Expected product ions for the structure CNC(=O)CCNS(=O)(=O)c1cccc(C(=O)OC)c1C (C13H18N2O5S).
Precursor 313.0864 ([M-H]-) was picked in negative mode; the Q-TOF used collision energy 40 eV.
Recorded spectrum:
Big peaks: [149.0608 [C9H9O2-] / 228.0343 [C9H10NO4S-]]
Mid-size peaks: [72.0453 [C3H6NO-] / 105.0581 / 132.0454 / 149.0479 / 164.0719]
Collision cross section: 173.7
